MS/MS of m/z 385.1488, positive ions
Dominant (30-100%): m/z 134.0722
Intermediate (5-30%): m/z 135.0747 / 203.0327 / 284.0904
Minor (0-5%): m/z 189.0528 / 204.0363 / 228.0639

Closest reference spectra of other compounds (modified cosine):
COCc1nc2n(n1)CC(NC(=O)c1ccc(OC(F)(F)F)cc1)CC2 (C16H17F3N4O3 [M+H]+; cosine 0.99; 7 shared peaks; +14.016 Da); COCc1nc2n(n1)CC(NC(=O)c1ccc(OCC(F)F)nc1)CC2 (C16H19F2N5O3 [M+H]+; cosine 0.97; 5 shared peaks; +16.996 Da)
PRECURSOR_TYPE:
[M+H]+
What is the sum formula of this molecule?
C17H19F3N4O3
Deduced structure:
C1Cc2nc(COC)nn2CC1NC(=O)c1ccc(OC(F)(F)F)c(C)c1
MS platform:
Bruker timsTOF Pro 2
Energy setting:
40 eV
Collision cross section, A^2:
192.9
